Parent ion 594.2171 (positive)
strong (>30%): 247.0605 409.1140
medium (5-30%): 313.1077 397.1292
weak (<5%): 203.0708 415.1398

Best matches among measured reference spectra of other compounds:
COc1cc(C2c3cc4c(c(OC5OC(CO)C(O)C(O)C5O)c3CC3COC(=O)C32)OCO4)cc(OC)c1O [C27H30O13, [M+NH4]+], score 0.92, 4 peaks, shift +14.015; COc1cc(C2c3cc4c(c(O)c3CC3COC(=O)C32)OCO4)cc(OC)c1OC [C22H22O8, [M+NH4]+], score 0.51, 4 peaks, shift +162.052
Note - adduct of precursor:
[M+NH4]+
From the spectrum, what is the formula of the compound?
C28H32O13
Composition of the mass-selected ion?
C28H36NO13+
What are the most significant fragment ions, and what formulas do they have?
409.1140 C19H21O10+, 397.1292 C22H21O7+, 247.0605 C13H11O5+
Q: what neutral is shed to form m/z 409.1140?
C9H15NO3
Classify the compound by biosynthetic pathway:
Shikimates and Phenylpropanoids; Lignans; Arylnaphthalene and aryltetralin lignans
Proposed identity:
(-)-beta-Peltatin-5-o-beta-D-glucopyranoside
Molecular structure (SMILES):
c12cc3c(c(OC4OC(CO)C(O)C(O)C4O)c1CC1COC(=O)C1C2c1cc(OC)c(OC)c(OC)c1)OCO3
Source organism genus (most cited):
Podophyllum
Which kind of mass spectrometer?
Orbitrap ID-X
Which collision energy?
20% (normalized)
